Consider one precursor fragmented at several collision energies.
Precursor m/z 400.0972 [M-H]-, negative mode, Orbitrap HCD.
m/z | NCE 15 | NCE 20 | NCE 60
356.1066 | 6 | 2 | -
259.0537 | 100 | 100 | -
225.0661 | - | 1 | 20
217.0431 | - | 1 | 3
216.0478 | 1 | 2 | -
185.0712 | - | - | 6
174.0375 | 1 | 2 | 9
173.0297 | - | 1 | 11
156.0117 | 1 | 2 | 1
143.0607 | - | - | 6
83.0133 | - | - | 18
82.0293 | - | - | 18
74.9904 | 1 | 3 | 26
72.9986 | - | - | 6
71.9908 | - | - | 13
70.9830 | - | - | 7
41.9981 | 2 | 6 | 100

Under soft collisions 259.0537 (C13H11N2O2S-) leads; under hard collisions 41.9981 (CNO-) leads.
- Peak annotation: 259.0537 C13H11N2O2S-, 225.0661 C13H9N2O2-, 83.0133 C4H3O2-, 82.0293 C4H4NO-, 71.9908 C2H2NS-, 41.9981 CNO-
- Which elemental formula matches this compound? C19H19N3O5S
- Compound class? Organic acids and derivatives > Carboxylic acids and derivatives > Amino acids, peptides, and analogues
- Deduced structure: C(=O)(NC1C(=O)N2C1SC(C)(C)C2C(=O)O)c1c(-c2ccccc2)noc1C
- Name: oxacillin
